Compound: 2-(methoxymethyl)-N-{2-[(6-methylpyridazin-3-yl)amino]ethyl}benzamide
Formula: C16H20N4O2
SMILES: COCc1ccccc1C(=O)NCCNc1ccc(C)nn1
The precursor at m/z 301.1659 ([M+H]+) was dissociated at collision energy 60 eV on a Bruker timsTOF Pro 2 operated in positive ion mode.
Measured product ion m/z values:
mz	Height	Annotation
91.0553	100	C7H7+
136.0876	39	C7H10N3+
119.0506	26	C8H7O+
110.0726	17	C5H8N3+
132.0450	9	C8H6NO+
149.0607	8	C9H9O2+
93.0457	5	C5H5N2+
104.0502	5	C7H6N+
95.0614	4	C5H7N2+
109.0769	4
116.0504	3	C8H6N+
160.0767	3	C10H10NO+
108.0692	3
134.0608	3	C8H8NO+
77.0397	2	C6H5+
89.0396	2	C7H5+
Ion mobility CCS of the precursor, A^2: 172.8
